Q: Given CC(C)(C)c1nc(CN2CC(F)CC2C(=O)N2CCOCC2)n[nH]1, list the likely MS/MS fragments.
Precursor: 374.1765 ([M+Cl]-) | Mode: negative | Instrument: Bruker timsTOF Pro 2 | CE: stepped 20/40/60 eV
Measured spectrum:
- 338.2010:100% C16H25FN5O2-
- 138.1033:16% C7H12N3-
- 203.1300:10% C11H15N4-
- 137.0952:9%
- 318.1934:9% C16H24N5O2-
- 223.1371:6% C11H16FN4-
- 122.0707:4% C6H8N3-
- 123.0785:3% C6H9N3-
